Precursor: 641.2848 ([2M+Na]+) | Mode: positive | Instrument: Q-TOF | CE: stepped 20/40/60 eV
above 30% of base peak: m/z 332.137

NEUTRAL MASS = 309.1477
FORMULA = C18H19N3O2
RDBE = 11
